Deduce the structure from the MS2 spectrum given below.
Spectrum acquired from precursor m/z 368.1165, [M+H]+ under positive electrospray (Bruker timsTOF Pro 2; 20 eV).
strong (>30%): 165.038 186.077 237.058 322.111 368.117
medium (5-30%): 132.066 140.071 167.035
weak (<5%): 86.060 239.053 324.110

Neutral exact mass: 367.1090
Fragment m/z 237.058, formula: C12H13O3S+
Give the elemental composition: C17H21NO6S
Report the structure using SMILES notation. C1CCc2ccc(S(=O)(=O)CCC(=O)N3CCOC(C(=O)O)C3)cc21
State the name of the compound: 4-[3-(2,3-dihydro-1H-indene-5-sulfonyl)propanoyl]morpholine-2-carboxylic acid
